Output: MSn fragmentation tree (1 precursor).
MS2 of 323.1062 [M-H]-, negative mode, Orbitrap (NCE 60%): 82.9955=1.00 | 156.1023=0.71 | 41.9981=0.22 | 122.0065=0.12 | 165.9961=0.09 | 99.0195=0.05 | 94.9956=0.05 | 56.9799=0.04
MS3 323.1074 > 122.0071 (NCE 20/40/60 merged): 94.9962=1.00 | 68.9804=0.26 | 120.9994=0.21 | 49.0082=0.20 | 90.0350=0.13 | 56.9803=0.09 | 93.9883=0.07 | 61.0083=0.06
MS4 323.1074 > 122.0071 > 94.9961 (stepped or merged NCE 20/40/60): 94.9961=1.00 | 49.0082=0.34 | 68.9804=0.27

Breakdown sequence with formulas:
C15H19N2O4S- -(C9H15NO4)-> C6H4NS- -(CHN)-> C5H3S-
Formula: C15H20N2O4S
SMILES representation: O=C(O)CCC1CCCN(C(=O)CNC(=O)c2cccs2)C1
